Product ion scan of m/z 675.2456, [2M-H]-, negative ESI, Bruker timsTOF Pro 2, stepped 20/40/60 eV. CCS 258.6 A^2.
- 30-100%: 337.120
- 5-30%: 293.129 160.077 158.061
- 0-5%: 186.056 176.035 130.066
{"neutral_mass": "338.1267", "formula": "C19H18N2O4", "fragments": "337.120 C19H17N2O4-; 293.129 C18H17N2O2-; 186.056 C11H8NO2-; 160.077 C10H10NO-; 158.061 C10H8NO-", "smiles": "CN1C(=O)CC(C(=O)NCc2cccc(C(=O)O)c2)c2ccccc21"}
